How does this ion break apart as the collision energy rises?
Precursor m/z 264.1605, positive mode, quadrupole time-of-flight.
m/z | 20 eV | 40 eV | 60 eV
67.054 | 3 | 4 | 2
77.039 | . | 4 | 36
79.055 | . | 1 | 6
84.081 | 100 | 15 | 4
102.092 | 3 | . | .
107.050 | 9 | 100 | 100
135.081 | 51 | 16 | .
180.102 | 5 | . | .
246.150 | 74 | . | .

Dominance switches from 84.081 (C5H10N+) to 107.050 (C7H7O+) across the collision energy range.
Give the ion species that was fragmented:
[M+H]+
Identify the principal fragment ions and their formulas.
246.150 C15H20NO2+, 135.081 C9H11O+, 107.050 C7H7O+, 84.081 C5H10N+, 77.039 C6H5+
Which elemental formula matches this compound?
C15H21NO3
Canonical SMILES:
O=C(Cc1ccc(OCC)cc1)NCC1(O)CCC1
